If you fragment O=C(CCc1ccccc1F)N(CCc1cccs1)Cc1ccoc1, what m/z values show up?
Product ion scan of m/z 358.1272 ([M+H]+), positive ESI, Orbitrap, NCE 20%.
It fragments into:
Mass, Height, Annotation
80.0494, 6, C5H6N+
81.0334, 100, C5H5O+
97.0106, 3, C5H5S+
98.0600, 12, C5H8NO+
110.0600, 78, C6H8NO+
111.0263, 47, C6H7S+
123.0260, 2, C7H7S+
123.0604, 13, C8H8F+
140.0529, 61, C7H10NS+
151.0554, 13, C9H8FO+
168.0820, 26, C9H11FNO+
179.0525, 3, C10H11OS+
180.0820, 11, C10H11FNO+
190.0687, 23, C11H12NS+
191.0526, 45, C11H11OS+
208.0794, 58, C11H14NOS+
248.1084, 51, C14H15FNO2+
260.1083, 5, C15H15FNO2+
290.1014, 52, C16H17FNOS+
358.1270, 59, C20H21FNO2S+
